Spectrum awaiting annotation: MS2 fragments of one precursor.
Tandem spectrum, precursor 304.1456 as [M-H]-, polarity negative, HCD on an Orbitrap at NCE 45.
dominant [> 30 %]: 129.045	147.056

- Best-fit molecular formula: C19H19N3O
- SMILES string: CCCCc1ccc(NC(=O)c2ccc3nccnc3c2)cc1
